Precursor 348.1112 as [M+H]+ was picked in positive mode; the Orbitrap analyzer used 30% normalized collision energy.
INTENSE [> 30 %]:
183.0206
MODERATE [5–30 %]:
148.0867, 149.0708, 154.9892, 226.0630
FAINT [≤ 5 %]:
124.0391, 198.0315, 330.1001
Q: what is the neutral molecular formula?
C17H18ClN3O3
SMILES:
CCOc1ccc(C(=O)NCCNC(=O)c2ccccn2)cc1Cl
